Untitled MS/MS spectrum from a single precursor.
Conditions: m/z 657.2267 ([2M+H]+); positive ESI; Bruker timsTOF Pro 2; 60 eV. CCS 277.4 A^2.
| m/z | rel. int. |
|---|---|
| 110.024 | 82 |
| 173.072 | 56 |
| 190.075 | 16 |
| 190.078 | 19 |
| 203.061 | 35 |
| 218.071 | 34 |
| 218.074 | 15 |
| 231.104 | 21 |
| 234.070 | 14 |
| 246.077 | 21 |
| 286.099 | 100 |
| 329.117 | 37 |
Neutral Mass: 328.1084
Precursor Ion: C30H27F2N12O4+
Fragments: 203.061 C11H8FN2O+
Formula: C15H13FN6O2
Rdbe: 12
Groups: amide, benzene ring, aryl fluoride
Smiles: Cc1cc(C(=O)Nc2ccc(F)c(-n3nnnc3C3CC3)c2)no1
Name: N-[3-(5-cyclopropyl-1H-1,2,3,4-tetrazol-1-yl)-4-fluorophenyl]-5-methyl-1,2-oxazole-3-carboxamide
